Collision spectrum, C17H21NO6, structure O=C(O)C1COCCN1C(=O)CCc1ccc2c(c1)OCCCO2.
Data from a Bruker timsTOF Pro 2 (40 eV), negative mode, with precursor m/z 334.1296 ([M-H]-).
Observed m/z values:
{"peaks": [[221.082, 100, "C12H13O4-"], [177.092, 6, "C11H13O2-"], [175.076, 2, "C11H11O2-"], [159.082, 9, "C11H11O-"], [147.082, 3, "C10H11O-"], [130.051, 18, "C5H8NO3-"]]}
